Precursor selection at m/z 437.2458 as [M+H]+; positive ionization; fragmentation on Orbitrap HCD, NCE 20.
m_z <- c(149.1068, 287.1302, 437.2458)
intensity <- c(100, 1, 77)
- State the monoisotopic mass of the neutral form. 436.2387
- Which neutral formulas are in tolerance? C24H29FN6O (-0.4 ppm), C25H37ClO4 (+1.1 ppm), C14H35F2N6O5P (+2.4 ppm), C17H35F3N2O7 (-2.6 ppm), C19H29F5N6 (+2.6 ppm); 49 CHNOPSFCl formulas within 5 ppm
- Elemental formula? C24H29FN6O
- Precursor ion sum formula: C24H30FN6O+
- Main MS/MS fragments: 149.1068 C9H13N2+
- Predicted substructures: methoxy; tertiary amine; benzene ring; piperazine; pyrazole; pyrimidine; aryl fluoride
- Which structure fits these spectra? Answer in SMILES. COc1ccc(-c2ncnc(N3CCN(Cc4c5c(nn4C)CCCC5)CC3)c2F)cc1
